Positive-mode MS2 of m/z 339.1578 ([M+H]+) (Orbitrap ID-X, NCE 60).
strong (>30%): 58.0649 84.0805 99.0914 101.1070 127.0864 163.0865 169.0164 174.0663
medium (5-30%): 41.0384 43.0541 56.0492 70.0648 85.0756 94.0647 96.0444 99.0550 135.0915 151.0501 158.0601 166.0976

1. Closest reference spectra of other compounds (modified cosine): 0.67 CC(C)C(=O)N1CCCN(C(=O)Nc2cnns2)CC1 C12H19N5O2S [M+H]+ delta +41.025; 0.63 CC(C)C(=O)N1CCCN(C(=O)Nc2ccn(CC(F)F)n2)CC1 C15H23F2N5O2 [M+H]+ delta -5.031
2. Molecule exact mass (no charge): 338.1510
3. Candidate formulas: C14H19FN6O3 (+0.8 ppm), C16H23ClN4O2 (-1.3 ppm), C21H22O4 (-3.8 ppm); 29 CHNOPSFCl formulas within 5 ppm
4. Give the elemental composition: C16H23ClN4O2
5. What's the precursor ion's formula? C16H24ClN4O2+
6. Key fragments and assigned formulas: 174.0663 C9H8N3O+, 169.0164 C7H6ClN2O+, 127.0864 C6H11N2O+, 101.1070 C5H13N2+, 99.0914 C5H11N2+
7. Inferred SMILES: Cc1c(Cl)cncc1NC(=O)N1CCCN(C(=O)C(C)C)CC1
